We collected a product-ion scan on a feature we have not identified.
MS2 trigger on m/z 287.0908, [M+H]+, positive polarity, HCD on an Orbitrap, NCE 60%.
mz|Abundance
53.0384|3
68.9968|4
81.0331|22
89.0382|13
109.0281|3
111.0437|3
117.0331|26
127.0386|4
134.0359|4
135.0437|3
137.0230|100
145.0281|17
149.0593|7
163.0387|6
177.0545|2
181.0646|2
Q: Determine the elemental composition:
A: C16H14O5
Q: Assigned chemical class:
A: Phenylpropanoids and polyketides / Linear 1,3-diarylpropanoids
Q: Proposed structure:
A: COc1cc(C=CC(=O)c2ccc(O)cc2O)ccc1O
Q: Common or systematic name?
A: Homobutein
Q: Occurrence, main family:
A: Fabaceae
